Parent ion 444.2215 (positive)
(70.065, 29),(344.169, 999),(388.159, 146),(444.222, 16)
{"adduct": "[M+H]+", "formula": "C20H28F3N5O3", "smiles": "Cc1nc(N2CCN(C(=O)C3CCCN3C(=O)OC(C)(C)C)CC2)cc(C(F)(F)F)n1", "instrument": "Orbitrap ID-X", "collision_energy": "NCE 15"}
